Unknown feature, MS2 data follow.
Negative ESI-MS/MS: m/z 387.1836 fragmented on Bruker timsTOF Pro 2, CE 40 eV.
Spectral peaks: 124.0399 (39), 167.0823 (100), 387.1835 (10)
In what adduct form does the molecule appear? [M-H]-. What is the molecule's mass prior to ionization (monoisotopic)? 388.1911. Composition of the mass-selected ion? C20H24FN4O3-. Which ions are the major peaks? 167.0823 C8H11N2O2-, 124.0399 C6H6NO2-. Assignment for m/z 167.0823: C8H11N2O2-. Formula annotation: C20H25FN4O3. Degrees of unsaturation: 10. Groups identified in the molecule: imide; aniline nitrogen; urea; benzene ring; piperidine; pyrrolidine; aryl fluoride. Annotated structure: CC12CN(C(=O)NC3CCN(c4ccc(F)cc4)CC3)CC1(C)C(=O)NC2=O. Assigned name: N-[1-(4-fluorophenyl)piperidin-4-yl]-3a,6a-dimethyl-4,6-dioxo-octahydropyrrolo[3,4-c]pyrrole-2-carboxamide.
